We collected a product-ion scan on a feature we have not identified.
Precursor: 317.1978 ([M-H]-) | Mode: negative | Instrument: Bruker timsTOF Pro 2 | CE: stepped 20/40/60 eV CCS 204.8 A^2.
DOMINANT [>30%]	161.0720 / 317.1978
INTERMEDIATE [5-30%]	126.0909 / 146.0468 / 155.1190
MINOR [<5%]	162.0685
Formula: C17H26N4O2
Smiles: Cc1cc(C)c(NC(=O)N2CCNC(=O)C2CC(C)C)c(C)n1
Name: 2-(2-methylpropyl)-3-oxo-N-(2,4,6-trimethylpyridin-3-yl)piperazine-1-carboxamide
